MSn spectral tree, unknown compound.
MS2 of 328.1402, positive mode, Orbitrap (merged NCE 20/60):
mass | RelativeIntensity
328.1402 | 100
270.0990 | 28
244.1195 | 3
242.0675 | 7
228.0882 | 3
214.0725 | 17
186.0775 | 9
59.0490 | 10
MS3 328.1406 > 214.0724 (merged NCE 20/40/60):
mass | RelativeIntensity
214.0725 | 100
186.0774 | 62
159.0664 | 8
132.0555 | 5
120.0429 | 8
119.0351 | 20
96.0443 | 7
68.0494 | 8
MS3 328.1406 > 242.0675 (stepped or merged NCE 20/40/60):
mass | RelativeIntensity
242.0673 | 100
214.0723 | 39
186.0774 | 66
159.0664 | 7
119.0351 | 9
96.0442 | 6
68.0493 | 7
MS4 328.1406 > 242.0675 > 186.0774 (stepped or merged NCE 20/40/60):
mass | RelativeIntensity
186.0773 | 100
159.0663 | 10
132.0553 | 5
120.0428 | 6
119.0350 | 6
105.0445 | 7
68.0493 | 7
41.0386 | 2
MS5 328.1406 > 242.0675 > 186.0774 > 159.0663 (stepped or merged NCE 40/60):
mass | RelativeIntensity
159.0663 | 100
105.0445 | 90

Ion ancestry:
C16H18N5O3+ -(C6H10O2)-> C10H8N5O+
C16H18N5O3+ -(C5H10O)-> C11H8N5O2+ -(C2O2)-> C9H8N5+ -(CHN)-> C8H7N4+
{"adduct": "[M+H]+", "formula": "C16H17N5O3", "smiles": "C(Cn1cnc2c(Nc3ccc4c(c3)OCCO4)ncnc21)OC", "name": "N-(2,3-dihydro-1,4-benzodioxin-6-yl)-9-(2-methoxyethyl)-9H-purin-6-amine"}
